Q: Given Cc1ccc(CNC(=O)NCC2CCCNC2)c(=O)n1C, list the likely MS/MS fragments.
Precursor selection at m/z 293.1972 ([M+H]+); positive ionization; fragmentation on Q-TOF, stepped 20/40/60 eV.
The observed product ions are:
Abundant [30-100%] at m/z 136.077 [C8H10NO+].
Less abundant [5-30%] at m/z 108.082 [C7H10N+] 141.103 [C7H13N2O+] 153.103 [C8H13N2O+].
Low abundance [0-5%] at m/z 98.097 [C6H12N+] 106.066 [C7H8N+] 115.124 [C6H15N2+] 293.198 [C15H25N4O2+].
Collision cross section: 169.4
